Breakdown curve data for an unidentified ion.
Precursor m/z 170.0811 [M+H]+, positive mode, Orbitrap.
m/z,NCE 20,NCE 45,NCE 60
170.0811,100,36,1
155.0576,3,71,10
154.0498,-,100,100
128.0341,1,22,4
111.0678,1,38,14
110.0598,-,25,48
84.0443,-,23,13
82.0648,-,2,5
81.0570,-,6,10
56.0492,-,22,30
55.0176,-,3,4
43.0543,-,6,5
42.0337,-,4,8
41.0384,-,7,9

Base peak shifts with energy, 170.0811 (C8H12NO3+) first, then 154.0498 (C7H8NO3+) at the top of the ramp.
1. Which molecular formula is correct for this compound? C8H11NO3
2. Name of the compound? 4-methyl-2-(propan-2-yl)-1,3-oxazole-5-carboxylic acid
3. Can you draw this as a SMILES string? Cc1nc(C(C)C)oc1C(=O)O
